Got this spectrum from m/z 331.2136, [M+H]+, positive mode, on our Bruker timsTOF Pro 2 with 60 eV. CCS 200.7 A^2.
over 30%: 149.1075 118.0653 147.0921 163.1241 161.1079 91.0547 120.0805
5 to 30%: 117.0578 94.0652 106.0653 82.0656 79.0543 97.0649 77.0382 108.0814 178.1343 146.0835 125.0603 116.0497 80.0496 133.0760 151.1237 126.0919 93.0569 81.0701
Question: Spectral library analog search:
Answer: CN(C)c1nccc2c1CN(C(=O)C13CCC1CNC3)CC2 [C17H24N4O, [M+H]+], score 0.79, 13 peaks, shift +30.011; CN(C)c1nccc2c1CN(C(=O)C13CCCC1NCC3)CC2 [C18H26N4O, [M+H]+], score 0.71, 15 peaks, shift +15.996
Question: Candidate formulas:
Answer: C10H28ClFN8O (+1.4 ppm), C18H26N4O2 (+2.3 ppm), C23H26N2 (-9.9 ppm); 20 CHNOPSFCl formulas within 10 ppm
Question: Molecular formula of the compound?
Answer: C18H26N4O2
Question: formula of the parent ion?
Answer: C18H27N4O2+
Question: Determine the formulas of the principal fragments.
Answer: 163.1241 C10H15N2+; 161.1079 C10H13N2+; 149.1075 C9H13N2+; 147.0921 C9H11N2+; 118.0653 C8H8N+
Question: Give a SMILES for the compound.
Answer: CN(C)c1nccc2c1CN(C(=O)C13CNCC1CCOC3)CC2
